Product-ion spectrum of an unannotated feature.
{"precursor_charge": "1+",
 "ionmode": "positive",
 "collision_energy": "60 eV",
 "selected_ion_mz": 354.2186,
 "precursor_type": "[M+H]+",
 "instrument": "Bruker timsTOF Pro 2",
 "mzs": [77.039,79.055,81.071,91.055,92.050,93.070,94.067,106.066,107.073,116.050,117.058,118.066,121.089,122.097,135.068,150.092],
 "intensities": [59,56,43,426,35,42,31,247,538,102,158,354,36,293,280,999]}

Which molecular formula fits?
C21H27N3O2
Tentative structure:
COc1cc(C)c(CN2CCN(C(=O)Cc3ccccc3)CC2)c(C)n1
